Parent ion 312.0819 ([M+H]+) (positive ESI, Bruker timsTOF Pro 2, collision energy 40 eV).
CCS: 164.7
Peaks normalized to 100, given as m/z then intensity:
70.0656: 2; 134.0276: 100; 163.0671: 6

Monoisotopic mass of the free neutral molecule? 311.0740. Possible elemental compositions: C13H14FN3O3S (+2.0 ppm), C15H15ClFNO3 (+7.0 ppm), C8H17N5O4S2 (+7.8 ppm); 61 CHNOPSFCl formulas within 10 ppm. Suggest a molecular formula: C13H14FN3O3S. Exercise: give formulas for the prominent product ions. 163.0671 C9H8FN2+, 134.0276 C4H8NO2S+. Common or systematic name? 2-{[3-(2-fluoro-4-methylphenyl)-1,2,4-oxadiazol-5-yl]methyl}-1lambda6,2-thiazolidine-1,1-dione. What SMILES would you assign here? Cc1ccc(-c2noc(CN3CCCS3(=O)=O)n2)c(F)c1.
